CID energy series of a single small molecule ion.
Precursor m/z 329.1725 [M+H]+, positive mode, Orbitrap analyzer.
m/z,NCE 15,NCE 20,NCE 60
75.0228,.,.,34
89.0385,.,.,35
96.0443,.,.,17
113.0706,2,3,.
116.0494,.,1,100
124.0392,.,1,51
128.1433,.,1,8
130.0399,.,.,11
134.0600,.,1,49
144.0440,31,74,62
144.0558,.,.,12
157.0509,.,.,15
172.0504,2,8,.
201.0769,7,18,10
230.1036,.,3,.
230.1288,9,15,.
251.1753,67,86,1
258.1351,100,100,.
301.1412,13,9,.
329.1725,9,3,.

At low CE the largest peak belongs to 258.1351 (C13H16N5O+); by high CE, 116.0494 (C8H6N+) is largest.
{"fragments": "301.1412 C14H17N6O2+, 258.1351 C13H16N5O+, 230.1288 C13H16N3O+, 201.0769 C10H9N4O+, 157.0509 C8H5N4+, 144.0558 C8H6N3+, 144.0440 C9H6NO+, 134.0600 C8H8NO+", "formula": "C16H20N6O2", "smiles": "CCNC(=O)N1CCN(C(=O)c2cccc(-n3ccnn3)c2)CC1"}
